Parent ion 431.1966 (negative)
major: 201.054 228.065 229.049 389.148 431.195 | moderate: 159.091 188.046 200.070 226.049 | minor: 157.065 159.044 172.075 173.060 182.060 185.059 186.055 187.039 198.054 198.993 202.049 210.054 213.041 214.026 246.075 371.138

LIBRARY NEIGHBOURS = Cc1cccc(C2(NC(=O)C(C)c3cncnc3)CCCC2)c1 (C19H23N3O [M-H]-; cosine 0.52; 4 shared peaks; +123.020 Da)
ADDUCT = [M-H]-
FORMULA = C26H28N2O4
FRAGMENTS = 389.148 C23H21N2O4-, 229.049 C13H9O4-, 228.065 C13H10NO3-, 226.049 C13H8NO3-, 201.054 C12H9O3-, 200.070 C12H10NO2-, 188.046 C11H8O3-, 159.091 C10H11N2-
CLASS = Phenylpropanoids and polyketides > Coumarins and derivatives
GROUPS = amide, benzene ring, indole
SMILES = Cc1cc(=O)oc2cc(OC(C)C)c(CCC(=O)NCCc3c[nH]c4ccccc34)cc12
INSTRUMENT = Orbitrap ID-X
COLLISION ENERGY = merged NCE 20/30/60
